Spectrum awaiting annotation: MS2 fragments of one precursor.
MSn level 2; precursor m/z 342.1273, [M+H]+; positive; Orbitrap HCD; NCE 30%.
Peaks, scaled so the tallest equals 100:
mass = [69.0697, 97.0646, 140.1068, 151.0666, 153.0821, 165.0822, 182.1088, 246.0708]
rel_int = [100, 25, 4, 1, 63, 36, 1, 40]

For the [M+H]+ case the neutral comes to 342.1273 - 1.0073 = 341.1200 Da.
My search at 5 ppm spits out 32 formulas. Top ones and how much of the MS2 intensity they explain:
C18H19N3O2S +0.7 ppm, 100%
C10H23N5O4S2 +2.6 ppm, 100%
C15H20FN3O3S -2.7 ppm, 100%
C13H14F3N7O -3.4 ppm, 100%
Tie-break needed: C15H20FN3O3S = C18H19N3O2S on fragment coverage. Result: C15H20FN3O3S (-2.7 ppm, RDBE 7).
Proposed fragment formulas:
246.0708 C9H13FN3O2S+, loss of C6H8O
165.0822 C9H10FN2+, loss of C6H11NO3S
153.0821 C8H10FN2+, loss of C7H11NO3S
140.1068 C8H14NO+, loss of C7H7FN2O2S
97.0646 C6H9O+, loss of C9H12FN3O2S
69.0697 C5H9+, loss of C10H12FN3O3S
Annotated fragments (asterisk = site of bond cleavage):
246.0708 *NCCN1c2cc(F)ccc2N(C)S1(=O)=O
140.1068 *CCNC(=O)C1CCCC1
97.0646 *C(=O)C1CCCC1
69.0697 *C1CCCC1
Conclusion: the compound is CN1c2ccc(F)cc2N(CCNC(=O)C2CCCC2)S1(=O)=O, formula C15H20FN3O3S.
